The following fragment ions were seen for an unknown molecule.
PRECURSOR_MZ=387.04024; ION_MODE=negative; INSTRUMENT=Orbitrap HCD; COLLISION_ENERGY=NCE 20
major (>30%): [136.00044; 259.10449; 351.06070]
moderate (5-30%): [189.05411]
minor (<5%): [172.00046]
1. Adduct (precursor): [M+Cl]-
2. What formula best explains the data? C13H15F3N2O4S
3. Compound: N-(3-METHYLBUTYL)-5-[5-(TRIFLUOROMETHYL)-1,2-OXAZOL-3-YL]FURAN-2-SULFONAMIDE
4. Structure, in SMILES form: CC(C)CCNS(=O)(=O)c1ccc(-c2cc(C(F)(F)F)on2)o1
